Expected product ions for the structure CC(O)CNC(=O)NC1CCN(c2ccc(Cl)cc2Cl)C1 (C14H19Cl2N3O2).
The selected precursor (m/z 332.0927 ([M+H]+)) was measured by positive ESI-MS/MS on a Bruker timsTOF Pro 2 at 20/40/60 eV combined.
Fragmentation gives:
Strong (over 30%):
171.9726 [C7H4Cl2N+]; 214.0193 [C10H10Cl2N+]; 231.0456 [C10H13Cl2N2+]; 257.0250 [C11H11Cl2N2O+]; 332.0930 [C14H20Cl2N3O2+]
Medium (5 to 30%):
144.9613 [C6H3Cl2+]; 151.0191; 173.9881 [C7H6Cl2N+]
Ion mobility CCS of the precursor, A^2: 174.7
